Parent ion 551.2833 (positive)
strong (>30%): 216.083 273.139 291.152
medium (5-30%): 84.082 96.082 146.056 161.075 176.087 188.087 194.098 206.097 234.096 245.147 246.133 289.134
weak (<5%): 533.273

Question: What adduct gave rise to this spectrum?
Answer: [2M+Na]+
Question: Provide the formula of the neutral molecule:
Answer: C14H20N2O3
Question: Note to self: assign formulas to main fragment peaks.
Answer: 96.082 C6H10N+, 84.082 C5H10N+
Question: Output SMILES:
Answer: CC(C)C1CN(C(=O)c2ncccc2O)CCCO1
Question: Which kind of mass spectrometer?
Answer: Bruker timsTOF Pro 2
Question: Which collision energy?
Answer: 40 eV
Question: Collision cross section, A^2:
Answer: 224.4
